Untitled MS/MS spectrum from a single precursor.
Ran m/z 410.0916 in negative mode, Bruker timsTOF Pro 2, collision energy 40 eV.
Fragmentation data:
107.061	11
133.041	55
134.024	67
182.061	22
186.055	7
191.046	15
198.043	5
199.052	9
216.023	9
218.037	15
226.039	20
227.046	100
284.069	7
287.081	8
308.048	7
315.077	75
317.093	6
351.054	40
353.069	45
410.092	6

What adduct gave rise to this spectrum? [M-H]-. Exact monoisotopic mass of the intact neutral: 411.0986. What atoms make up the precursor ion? C21H17ClN3O4-. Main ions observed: 315.077 C19H11N2O3-, 227.046 C12H7N2O3-, 134.024 C7H4NO2-. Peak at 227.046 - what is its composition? C12H7N2O3-. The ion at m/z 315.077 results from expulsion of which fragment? C2H6ClNO. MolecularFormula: C21H18ClN3O4. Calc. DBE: 14. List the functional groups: amide, benzene ring, pyridine, aryl chloride. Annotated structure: NC(=O)COc1cccc(NC(=O)c2ccc(=O)n(Cc3ccccc3Cl)c2)c1.
